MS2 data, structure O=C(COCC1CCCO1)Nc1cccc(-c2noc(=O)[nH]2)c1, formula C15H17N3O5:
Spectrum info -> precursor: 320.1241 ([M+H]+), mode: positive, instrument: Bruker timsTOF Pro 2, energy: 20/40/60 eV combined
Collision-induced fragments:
BIG PEAKS, > 30 %: 85.065 [C5H9O+] 115.076 [C6H11O2+] | MID-SIZE PEAKS, 5–30 %: 67.055 [C5H7+] 236.067 [C10H10N3O4+] 320.125 [C15H18N3O5+] 190.061 [C9H8N3O2+] 146.071 83.050 [C5H7O+] 73.065 [C4H9O+] | SMALL PEAKS, ≤ 5 %: 192.078 [C9H10N3O2+] 71.050 [C4H7O+] 178.062 [C8H8N3O2+] 134.072 [C7H8N3+] 92.050 [C6H6N+] 118.053 [C7H6N2+]
Collision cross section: 180.9
